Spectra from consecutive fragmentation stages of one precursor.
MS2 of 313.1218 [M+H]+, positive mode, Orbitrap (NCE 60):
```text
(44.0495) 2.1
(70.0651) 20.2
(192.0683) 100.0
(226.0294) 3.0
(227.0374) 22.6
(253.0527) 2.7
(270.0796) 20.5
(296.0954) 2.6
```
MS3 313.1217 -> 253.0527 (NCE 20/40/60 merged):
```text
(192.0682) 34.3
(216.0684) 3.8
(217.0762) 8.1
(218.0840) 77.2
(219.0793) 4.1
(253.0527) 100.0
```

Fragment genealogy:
C17H18ClN4+ -(C2H8N2)-> C15H10ClN2+
What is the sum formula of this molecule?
C17H17ClN4
Compound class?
Organoheterocyclic compounds > Benzodiazepines > Dibenzodiazepines
Best-matching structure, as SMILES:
Clc1ccc2c(c1)N=C(N1CCNCC1)c1ccccc1N2
Chemical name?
N-Desmethylclozapine
